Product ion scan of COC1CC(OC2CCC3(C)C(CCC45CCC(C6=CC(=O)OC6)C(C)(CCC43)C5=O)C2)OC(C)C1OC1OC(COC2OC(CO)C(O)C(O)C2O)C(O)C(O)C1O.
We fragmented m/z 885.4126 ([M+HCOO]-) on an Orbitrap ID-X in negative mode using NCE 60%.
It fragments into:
strong (>30%): 59.013 71.013 73.029 85.029 101.024 113.024
